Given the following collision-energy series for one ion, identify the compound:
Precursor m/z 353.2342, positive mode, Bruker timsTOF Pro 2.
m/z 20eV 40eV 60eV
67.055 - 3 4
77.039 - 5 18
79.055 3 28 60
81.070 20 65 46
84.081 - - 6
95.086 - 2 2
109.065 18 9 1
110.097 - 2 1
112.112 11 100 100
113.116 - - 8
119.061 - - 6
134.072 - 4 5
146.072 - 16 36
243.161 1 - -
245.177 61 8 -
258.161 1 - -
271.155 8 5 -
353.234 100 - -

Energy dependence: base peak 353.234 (C21H29N4O+) at low CE -> 112.112 (C7H14N+) at high CE.
1. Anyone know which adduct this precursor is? [M+H]+
2. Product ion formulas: 245.177 C14H21N4+; 146.072 C8H8N3+; 112.112 C7H14N+; 109.065 C7H9O+; 81.070 C6H9+; 79.055 C6H7+; 77.039 C6H5+
3. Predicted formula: C21H28N4O
4. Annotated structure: N#Cc1ccc(N(C)CCC2CCN(C(=O)C3CC3C3CC3)CC2)cn1
